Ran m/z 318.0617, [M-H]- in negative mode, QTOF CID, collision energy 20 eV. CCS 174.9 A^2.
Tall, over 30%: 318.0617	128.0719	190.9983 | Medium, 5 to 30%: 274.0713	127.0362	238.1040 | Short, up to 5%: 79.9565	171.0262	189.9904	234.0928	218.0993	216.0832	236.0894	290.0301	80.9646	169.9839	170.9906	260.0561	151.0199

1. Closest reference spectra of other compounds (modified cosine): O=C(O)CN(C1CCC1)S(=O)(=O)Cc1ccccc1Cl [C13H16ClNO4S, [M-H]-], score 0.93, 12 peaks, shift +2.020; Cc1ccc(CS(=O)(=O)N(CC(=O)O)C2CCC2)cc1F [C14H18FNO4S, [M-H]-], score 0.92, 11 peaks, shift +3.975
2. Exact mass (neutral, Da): 319.0690
3. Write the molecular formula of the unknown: C13H15F2NO4S
4. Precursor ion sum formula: C13H14F2NO4S-
5. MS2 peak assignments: 274.0713 C12H14F2NO2S-; 190.9983 C7H5F2O2S-; 128.0719 C6H10NO2-; 127.0362 C7H5F2-; 79.9565 O3S-
6. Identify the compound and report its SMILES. O=C(O)CN(C1CCC1)S(=O)(=O)Cc1ccc(F)cc1F
